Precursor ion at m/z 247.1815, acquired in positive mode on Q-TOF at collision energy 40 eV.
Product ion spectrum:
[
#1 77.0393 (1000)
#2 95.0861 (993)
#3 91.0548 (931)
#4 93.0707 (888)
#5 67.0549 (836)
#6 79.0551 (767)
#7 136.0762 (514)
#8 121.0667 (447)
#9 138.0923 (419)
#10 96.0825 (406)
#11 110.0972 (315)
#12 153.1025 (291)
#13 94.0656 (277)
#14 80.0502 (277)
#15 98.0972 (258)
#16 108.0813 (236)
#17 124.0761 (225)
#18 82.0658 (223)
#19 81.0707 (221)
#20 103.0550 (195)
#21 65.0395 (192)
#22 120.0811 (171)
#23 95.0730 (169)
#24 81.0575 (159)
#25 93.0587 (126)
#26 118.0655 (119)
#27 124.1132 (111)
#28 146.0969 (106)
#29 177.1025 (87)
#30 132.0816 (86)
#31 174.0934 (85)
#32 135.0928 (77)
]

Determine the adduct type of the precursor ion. [M+H]+. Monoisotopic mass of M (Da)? 246.1732. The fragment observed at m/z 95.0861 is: C7H11+. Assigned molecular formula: C15H22N2O. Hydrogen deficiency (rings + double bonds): 6. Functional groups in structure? secondary amine. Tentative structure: C1CC12CC2C(C)NCc1noc2c1CCCC2. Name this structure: (1-{spiro[2.2]pentan-1-yl}ethyl)[(4,5,6,7-tetrahydro-1,2-benzoxazol-3-yl)methyl]amine.
